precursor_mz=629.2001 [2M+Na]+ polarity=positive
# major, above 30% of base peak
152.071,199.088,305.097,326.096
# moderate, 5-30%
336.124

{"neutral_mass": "303.1041", "formula": "C15H17N3O2S", "smiles": "O=C(N)c1cccc(CSC(C)c2nc(C3CC3)no2)c1", "instrument": "Bruker timsTOF Pro 2", "collision_energy": "60 eV", "ccs": "234.2"}
